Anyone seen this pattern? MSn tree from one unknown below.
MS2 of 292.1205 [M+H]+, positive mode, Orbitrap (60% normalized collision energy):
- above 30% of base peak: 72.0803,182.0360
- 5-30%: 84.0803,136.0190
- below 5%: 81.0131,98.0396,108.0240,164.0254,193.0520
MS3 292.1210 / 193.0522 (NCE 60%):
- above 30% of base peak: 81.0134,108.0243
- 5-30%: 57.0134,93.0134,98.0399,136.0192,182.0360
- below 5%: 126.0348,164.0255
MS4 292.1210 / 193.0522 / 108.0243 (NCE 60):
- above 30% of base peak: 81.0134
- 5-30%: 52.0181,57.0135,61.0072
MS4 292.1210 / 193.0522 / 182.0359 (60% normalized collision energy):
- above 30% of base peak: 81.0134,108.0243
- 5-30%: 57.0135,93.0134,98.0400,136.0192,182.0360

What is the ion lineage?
C13H15FN5O2+, minus C5H9NO gives C8H6FN4O+
formula: C13H14FN5O2
smiles: O=C(NCC(=O)N1CCCC1)c1cc(F)cc2n[nH]nc12
